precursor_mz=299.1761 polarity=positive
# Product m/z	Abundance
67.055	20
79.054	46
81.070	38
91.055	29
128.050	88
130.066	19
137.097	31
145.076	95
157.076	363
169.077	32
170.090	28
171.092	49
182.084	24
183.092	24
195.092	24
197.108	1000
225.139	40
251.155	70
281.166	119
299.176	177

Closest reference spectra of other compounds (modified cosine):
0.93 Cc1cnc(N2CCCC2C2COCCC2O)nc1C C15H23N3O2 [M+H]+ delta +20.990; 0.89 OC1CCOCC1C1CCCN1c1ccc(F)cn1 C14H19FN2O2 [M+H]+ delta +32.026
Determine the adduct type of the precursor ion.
[M+H]+
So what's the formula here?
C18H22N2O2
Formula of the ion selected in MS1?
C18H23N2O2+
Assigned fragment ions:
281.166 C18H21N2O+, 197.108 C13H13N2+, 157.076 C10H9N2+
Compute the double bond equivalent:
9
Groups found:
alcohol; benzene ring; pyridine; pyrrolidine
Proposed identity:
3-[1-(quinolin-2-yl)pyrrolidin-2-yl]oxan-4-ol
Deduced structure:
OC1CCOCC1C1CCCN1c1ccc2ccccc2n1
Instrument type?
Bruker timsTOF Pro 2
Collision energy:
40 eV
CCS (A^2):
166.8
